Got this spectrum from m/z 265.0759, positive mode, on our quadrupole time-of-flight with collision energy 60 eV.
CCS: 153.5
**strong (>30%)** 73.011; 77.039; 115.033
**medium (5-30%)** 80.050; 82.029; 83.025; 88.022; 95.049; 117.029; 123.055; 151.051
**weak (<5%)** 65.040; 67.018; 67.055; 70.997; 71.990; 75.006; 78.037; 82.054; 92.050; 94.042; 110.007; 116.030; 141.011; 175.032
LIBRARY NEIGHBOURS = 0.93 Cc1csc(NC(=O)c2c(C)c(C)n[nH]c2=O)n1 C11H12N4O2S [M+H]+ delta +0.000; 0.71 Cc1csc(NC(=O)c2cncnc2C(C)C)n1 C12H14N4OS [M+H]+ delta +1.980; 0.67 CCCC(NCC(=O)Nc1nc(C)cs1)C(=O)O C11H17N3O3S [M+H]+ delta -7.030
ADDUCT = [M+H]+
CANDIDATE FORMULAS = C11H12N4O2S (+2.0 ppm), C5H15Cl2FN6O (+6.7 ppm), C18H13Cl (-7.4 ppm); 28 CHNOPSFCl formulas within 10 ppm
FORMULA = C11H12N4O2S
FRAGMENTS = 151.051 C7H7N2O2+; 123.055 C6H7N2O+; 115.033 C4H7N2S+
SMILES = Cc1cnc(NC(=O)c2c(C)c(C)n[nH]c2=O)s1
